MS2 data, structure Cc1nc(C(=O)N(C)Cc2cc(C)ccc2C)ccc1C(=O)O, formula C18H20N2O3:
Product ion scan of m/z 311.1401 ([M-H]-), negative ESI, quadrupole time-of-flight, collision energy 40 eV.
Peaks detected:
mass/charge:
92.0498,105.0694,149.0718
Relative intensity:
0.48,0.05,1.00
assignment:
C6H6N-,C8H9-,C8H9N2O-
